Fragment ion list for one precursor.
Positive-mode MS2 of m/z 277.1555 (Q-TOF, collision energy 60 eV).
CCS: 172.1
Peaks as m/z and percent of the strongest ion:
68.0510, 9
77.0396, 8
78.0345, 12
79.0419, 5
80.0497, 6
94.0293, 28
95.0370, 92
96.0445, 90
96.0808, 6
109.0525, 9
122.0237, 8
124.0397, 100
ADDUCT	[M+H]+
FRAGMENTS	124.0397 C6H6NO2+, 96.0445 C5H6NO+, 95.0370 C5H5NO+
FORMULA	C15H20N2O3
SMILES	O=C(c1cncc(O)c1)N1CCOCC(C2CCC2)C1
